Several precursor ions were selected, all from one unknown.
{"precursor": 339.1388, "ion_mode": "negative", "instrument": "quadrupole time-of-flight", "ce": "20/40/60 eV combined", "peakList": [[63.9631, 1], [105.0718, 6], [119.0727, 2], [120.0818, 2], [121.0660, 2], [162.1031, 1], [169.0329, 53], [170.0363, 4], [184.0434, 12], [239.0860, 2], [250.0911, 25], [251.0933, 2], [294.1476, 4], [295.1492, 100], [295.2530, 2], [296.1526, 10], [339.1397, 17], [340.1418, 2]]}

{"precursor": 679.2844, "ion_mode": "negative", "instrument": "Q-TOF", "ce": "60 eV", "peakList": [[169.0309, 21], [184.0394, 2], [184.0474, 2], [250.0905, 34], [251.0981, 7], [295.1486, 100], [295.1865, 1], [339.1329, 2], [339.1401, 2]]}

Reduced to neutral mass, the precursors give 340.1461 from 339.1388 as [M-H]-; 340.1458 from 679.2844 as [2M-H]-.
- Which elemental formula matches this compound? C16H24N2O4S
- What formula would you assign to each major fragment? from the [M-H]- precursor, 295.1492 C15H23N2O2S-, 250.0911 C13H16NO2S-, 184.0434 C8H10NO2S-, 169.0329 C8H9O2S-, 105.0718 C8H9-
- 2D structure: CCc1ccc(S(=O)(=O)N2CC(C(=O)O)CC(N(C)C)C2)cc1
